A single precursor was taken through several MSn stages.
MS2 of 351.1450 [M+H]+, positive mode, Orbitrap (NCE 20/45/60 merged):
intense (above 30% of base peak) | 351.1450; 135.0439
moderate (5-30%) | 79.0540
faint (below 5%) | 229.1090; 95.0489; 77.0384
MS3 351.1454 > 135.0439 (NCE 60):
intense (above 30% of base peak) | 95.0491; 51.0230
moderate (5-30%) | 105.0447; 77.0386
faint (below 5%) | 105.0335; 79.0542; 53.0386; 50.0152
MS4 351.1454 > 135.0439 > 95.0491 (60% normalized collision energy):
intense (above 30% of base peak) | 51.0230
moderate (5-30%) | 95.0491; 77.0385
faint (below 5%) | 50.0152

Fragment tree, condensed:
C19H19N4O3+ -(C11H12N4O)-> C8H7O2+ -(C2O)-> C6H7O+
Molecular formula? C19H18N4O3. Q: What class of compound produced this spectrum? Pyrimidines and pyrimidine derivatives. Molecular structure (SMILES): c1(OC)cccc(-c2cc(NCc3ccc4c(c3)OCO4)nc(N)n2)c1.
